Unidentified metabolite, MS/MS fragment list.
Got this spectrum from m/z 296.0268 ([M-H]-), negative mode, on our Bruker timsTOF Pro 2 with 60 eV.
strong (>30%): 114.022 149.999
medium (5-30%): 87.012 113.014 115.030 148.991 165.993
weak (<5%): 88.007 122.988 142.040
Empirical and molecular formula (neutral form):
C12H12ClN3O2S
What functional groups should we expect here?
sulfonamide; pyridine; aryl chloride; alkyne
Can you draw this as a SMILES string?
CC#CCN(C)S(=O)(=O)c1c[nH]c2ncc(Cl)cc12
